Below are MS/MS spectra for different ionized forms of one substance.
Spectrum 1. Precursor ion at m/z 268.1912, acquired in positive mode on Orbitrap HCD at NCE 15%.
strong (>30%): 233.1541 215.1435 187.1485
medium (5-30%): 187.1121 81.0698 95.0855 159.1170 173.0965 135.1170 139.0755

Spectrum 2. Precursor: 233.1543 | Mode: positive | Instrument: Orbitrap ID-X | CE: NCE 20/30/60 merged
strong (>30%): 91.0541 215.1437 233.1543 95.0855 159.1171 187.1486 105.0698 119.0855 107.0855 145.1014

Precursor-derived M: 250.1574 from 268.1912 as [M+NH4]+, 250.1576 from 233.1543 as [M+H-H2O]+.
{"formula": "C15H22O3", "fragments": "from the [M+H-H2O]+ precursor, 215.1437 C15H19O+; 187.1486 C14H19+; 159.1171 C12H15+; 95.0855 C7H11+; 91.0541 C7H7+", "smiles": "C=CC(C)(O)CCC=C(C)C1CC=C(C)C(=O)O1"}
